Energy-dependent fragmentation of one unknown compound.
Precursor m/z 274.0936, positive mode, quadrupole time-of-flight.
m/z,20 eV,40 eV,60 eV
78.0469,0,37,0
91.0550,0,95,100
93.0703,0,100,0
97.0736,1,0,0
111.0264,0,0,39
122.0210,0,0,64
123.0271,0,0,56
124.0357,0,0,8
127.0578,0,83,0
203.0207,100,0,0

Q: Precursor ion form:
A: [M+H-NH3]+
Q: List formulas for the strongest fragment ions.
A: 203.0207 C8H11O2S2+; 127.0578 C7H11S+; 123.0271 C7H7S+
Q: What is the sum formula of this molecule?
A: C12H22N2O2S2
Q: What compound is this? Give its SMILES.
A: CC(C)(N)CNS(=O)(=O)c1ccc(C(C)(C)C)s1
Q: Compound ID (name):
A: N-(2-amino-2-methylpropyl)-5-tert-butylthiophene-2-sulfonamide
